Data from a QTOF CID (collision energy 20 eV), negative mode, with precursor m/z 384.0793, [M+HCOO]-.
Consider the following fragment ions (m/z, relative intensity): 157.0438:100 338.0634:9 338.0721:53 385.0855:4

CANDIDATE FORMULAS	C15H18ClN3O2S (+0.8 ppm), C10H19Cl2N7S (+3.3 ppm), C11H16F3N5S2 (+3.5 ppm), C13H9N9O3 (-5.1 ppm), C13H14F5N3S (-5.2 ppm); 91 CHNOPSFCl formulas within 10 ppm
FORMULA	C15H18ClN3O2S
SMILES	COCc1nc(CNC(=O)NC(C)c2ccc(Cl)cc2)cs1
